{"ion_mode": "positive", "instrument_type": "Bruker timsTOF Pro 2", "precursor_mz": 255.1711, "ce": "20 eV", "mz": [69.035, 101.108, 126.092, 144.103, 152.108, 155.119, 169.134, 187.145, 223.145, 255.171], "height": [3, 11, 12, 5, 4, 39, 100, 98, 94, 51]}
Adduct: [M+H]+
Formula: C13H22N2O3
Neutral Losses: CH4O (methanol) to 223.145
Smiles: N1(C(=O)CCOC)CCCN(C(=O)C2CC2)CC1
